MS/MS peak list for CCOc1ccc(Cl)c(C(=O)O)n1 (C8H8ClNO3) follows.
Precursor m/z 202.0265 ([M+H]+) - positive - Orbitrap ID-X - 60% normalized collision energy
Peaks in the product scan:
peaks = [(65.0385, 4), (72.9839, 100), (82.0288, 5), (90.0106, 9), (99.9951, 6), (127.9899, 9), (146.0005, 3)]
